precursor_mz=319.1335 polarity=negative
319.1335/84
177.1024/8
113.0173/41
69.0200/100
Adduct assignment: [M-H]-. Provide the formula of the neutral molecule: C14H20N6OS. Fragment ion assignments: 113.0173 C4H5N2S-; 69.0200 CHN4-. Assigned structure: Cc1cnc(NC(=O)CC2(Cn3cnnn3)CCCCC2)s1. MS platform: Orbitrap ID-X. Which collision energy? NCE 20%.
